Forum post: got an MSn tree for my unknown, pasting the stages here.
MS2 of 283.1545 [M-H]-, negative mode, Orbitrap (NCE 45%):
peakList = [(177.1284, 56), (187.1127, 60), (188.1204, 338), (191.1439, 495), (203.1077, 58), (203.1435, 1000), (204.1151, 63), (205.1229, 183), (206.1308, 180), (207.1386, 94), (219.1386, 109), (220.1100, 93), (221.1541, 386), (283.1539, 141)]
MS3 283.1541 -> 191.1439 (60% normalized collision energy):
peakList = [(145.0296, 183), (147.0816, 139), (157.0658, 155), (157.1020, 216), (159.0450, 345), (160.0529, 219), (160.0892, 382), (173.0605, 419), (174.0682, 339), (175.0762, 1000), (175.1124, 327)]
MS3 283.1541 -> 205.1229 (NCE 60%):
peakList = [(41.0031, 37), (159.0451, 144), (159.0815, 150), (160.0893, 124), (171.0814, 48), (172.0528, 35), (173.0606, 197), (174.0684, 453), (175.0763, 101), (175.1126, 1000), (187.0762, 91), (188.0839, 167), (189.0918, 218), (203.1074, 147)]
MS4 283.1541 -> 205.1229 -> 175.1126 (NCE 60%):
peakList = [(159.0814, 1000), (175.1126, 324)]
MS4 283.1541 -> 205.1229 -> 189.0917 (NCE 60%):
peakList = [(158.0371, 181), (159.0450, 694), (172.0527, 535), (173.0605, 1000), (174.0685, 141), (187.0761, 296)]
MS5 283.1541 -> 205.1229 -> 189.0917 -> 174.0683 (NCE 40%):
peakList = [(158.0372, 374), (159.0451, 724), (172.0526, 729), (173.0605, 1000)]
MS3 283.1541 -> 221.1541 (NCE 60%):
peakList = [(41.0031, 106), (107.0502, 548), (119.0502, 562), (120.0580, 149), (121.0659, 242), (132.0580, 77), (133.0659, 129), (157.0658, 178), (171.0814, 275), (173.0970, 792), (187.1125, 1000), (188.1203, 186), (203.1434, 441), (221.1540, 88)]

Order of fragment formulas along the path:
C15H23O5- -(C2H4O4)-> C13H19O-
C15H23O5- -(C2H6O3)-> C13H17O2- -(CH2O)-> C12H15O-
C15H23O5- -(C2H6O3)-> C13H17O2- -(CH4)-> C12H13O2- -(CH3)-> C11H10O2-
C15H23O5- -(CH2O3)-> C14H21O2-
1. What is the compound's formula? C15H24O5
2. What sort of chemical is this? Alpha hydroxy acids and derivatives
3. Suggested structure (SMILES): CC1(C)CCCC2(C)C1C(O)C=C(CO)C2(O)C(=O)O
